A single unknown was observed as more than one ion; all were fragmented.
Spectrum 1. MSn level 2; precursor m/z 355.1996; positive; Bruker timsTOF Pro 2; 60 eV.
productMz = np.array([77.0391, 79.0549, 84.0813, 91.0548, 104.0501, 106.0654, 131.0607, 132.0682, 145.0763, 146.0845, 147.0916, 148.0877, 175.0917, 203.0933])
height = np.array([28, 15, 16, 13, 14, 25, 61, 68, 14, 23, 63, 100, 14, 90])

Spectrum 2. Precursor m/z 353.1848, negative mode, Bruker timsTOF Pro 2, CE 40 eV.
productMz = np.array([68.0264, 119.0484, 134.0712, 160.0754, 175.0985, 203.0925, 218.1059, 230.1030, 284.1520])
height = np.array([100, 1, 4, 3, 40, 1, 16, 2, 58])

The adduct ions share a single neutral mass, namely 354.1923 from 355.1996 as [M+H]+; 354.1921 from 353.1848 as [M-H]-.
FORMULA	C17H22N8O
FRAGMENTS	from the [M-H]- precursor, 284.1520 C15H18N5O-, 218.1059 C10H12N5O-, 175.0985 C9H11N4-, 134.0712 C7H8N3-, 68.0264 C2H2N3-
SMILES	Cc1nn(C)c(C)c1-c1cc(C(=O)N2CCCC2Cn2cncn2)[nH]n1
